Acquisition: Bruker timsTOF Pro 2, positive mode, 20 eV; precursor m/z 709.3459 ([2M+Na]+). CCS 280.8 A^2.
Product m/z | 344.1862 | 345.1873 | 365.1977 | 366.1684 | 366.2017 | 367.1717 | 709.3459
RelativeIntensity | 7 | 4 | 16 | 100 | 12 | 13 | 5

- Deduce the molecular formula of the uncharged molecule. C20H25NO4
